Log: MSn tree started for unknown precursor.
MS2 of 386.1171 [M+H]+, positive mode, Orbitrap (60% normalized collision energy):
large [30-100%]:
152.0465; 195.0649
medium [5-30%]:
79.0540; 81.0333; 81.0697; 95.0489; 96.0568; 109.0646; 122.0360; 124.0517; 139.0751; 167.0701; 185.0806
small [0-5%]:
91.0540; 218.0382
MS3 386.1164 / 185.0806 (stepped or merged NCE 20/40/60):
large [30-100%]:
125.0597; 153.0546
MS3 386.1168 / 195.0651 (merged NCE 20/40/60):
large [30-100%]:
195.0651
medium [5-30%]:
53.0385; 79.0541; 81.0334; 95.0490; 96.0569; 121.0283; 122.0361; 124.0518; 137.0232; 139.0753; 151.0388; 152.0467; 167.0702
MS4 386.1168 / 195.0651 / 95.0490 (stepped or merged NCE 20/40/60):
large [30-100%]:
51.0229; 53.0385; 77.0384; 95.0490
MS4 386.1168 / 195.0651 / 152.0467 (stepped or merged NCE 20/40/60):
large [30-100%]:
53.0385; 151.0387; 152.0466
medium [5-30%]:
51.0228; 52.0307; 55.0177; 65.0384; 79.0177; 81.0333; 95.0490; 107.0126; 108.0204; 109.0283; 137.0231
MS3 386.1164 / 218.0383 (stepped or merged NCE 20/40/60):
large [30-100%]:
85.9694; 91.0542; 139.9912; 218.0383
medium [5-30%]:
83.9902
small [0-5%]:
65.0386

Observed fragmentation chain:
C19H20N3O4S+, minus C9H9N3S gives C10H11O4+, minus C2H3O gives C8H8O3+
C19H20N3O4S+, minus C9H12O3 gives C10H8N3OS+
Formula: C19H19N3O4S
Smiles: COc1cc(C(=O)Nc2nnc(Cc3ccccc3)s2)cc(OC)c1OC
Name: N-(5-benzyl-1,3,4-thiadiazol-2-yl)-3,4,5-trimethoxybenzamide
